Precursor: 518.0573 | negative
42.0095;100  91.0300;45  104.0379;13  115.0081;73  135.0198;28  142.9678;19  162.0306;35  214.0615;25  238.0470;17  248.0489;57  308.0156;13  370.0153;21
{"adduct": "[M-H]-", "formula": "C16H21N7O7S3", "class": "Organoheterocyclic compounds > Lactams > Beta lactams", "smiles": "OC(=O)C(N)CSCC(=O)NC1(OC)C(=O)N2C(C(=O)O)=C(CSc3nnnn3C)CSC21", "name": "Cefminox", "instrument": "Orbitrap ID-X, MSn scans merged into one pseudo-MS2", "collision_energy": "NCE 15/20/40/60 merged"}
